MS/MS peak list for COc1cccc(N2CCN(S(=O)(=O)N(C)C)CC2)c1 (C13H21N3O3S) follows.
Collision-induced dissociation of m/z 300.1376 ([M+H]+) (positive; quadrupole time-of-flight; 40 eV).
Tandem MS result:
peaks <- data.frame(mz = c(150.092, 191.119, 162.092, 164.107, 136.076, 149.084, 134.061, 135.068),
  ab = c(100, 17, 6, 6, 5, 3, 3, 3),
  assignment = c("C9H12NO+", "C11H15N2O+", "C10H12NO+", "C10H14NO+", "C8H10NO+", "C9H11NO+", "C8H8NO+", "C8H9NO+"))
Ion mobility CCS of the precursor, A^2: 164.9
